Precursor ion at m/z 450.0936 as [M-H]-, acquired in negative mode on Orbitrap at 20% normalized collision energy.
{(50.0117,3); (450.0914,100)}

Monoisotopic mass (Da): 451.1008
Give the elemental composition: C22H22BrN5O
Precursor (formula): C22H21BrN5O-
